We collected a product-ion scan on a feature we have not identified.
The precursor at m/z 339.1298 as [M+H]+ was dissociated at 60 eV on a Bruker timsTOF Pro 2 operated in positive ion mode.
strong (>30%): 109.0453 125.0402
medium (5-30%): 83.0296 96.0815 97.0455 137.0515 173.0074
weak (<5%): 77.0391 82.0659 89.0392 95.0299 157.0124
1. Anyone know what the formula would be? C15H19FN4O2S
2. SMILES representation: c1ncn(CC2CCCN(S(=O)(=O)c3ccc(C)cc3F)C2)n1
3. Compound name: 1-(2-fluoro-4-methylbenzenesulfonyl)-3-[(1H-1,2,4-triazol-1-yl)methyl]piperidine
